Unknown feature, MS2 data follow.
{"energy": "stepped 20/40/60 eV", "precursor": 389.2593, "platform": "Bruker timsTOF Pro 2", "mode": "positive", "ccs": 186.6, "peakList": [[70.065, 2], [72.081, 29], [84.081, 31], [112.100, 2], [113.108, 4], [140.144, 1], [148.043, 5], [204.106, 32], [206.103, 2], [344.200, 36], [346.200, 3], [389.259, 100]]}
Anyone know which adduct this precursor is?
[M+H]+
Identify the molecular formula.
C18H36N4O3S
Molecular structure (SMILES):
CCCCS(=O)(=O)N1CCCCC1C(=O)N1CCN(CCN(C)C)CC1
Name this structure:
(2-{4-[1-(butane-1-sulfonyl)piperidine-2-carbonyl]piperazin-1-yl}ethyl)dimethylamine
